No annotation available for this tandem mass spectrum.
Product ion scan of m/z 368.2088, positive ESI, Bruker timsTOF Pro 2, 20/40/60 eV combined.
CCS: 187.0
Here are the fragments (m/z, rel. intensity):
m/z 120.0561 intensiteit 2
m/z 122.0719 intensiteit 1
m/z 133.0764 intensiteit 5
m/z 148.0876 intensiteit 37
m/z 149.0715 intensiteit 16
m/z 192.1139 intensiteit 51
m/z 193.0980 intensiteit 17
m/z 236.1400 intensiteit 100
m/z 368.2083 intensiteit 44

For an [M+H]+ ion, the uncharged species has mass 368.2088 - 1.0073 = 367.2015 Da.
Accurate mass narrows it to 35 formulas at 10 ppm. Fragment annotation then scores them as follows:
C17H26FN5O3 -1.2 ppm, 100%
C20H25N5O2 +1.9 ppm, 100%
C18H30N3O3P -2.6 ppm, 100%
C19H30ClN3O2 -3.1 ppm, 100%
C15H26ClN9 +4.2 ppm, 100%
The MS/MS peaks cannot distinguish C20H25N5O2 from C15H26ClN9. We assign C20H25N5O2 (+1.9 ppm error, RDBE 11).
Fragment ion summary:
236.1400 C12H18N3O2+, loss of C8H8N2
193.0980 C10H13N2O2+, loss of C10H13N3
192.1139 C10H14N3O+, loss of C10H12N2O
149.0715 C8H9N2O+, loss of C12H17N3O
148.0876 C8H10N3+, loss of C12H16N2O2
133.0764 C8H9N2+, loss of C12H17N3O2
Bond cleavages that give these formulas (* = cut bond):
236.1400 *CCNC(=O)c1nn(C)c2c1CC(C)OC2C
193.0980 *C(=O)c1nn(C)c2c1CC(C)OC2C
133.0764 *n1c(C)nc2ccccc21
Taken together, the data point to Cc1nc2ccccc2n1CCNC(=O)c1nn(C)c2c1CC(C)OC2C (C20H25N5O2).
